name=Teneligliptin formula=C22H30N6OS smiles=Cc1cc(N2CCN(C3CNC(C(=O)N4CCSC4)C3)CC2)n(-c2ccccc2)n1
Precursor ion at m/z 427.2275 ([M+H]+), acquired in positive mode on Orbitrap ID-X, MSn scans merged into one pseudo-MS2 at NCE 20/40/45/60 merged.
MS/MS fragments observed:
Peak m/z: 68.0493 159.0916 200.1181 239.1289 240.1368 243.1601 267.1600 427.2273
rel. int.: 78 7 9 8 9 100 11 70
